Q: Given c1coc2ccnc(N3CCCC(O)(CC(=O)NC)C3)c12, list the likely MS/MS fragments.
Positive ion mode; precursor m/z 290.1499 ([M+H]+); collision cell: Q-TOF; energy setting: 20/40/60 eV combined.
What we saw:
110.0605 6
118.0291 26
119.0608 6
134.0483 12
135.0554 19
138.0917 19
147.0556 49
173.0713 7
185.0712 10
197.0713 6
213.0662 6
213.1025 66
217.0975 25
241.0973 10
272.1395 72
290.1502 100
Ion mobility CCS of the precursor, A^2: 161.4
